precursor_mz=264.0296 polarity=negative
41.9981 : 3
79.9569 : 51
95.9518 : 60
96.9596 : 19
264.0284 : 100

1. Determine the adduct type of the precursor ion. [M-H]-
2. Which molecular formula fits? C7H11N3O6S
3. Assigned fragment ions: 96.9596 HO4S-, 95.9518 O4S-, 79.9569 O3S-
4. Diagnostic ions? 96.9596 = hydrogen sulfate; 79.9569 = SO3 radical anion; 41.9981 = cyanate
5. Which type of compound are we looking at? Carboxylic acids and derivatives / Amino acids, peptides, and analogues
6. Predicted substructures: amide, urea, piperidine
7. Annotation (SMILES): O=C(N)C1CCC2CN1C(=O)N2OS(=O)(=O)O
8. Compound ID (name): Avibactam
9. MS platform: Orbitrap ID-X
10. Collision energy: stepped or merged NCE 20/30/60
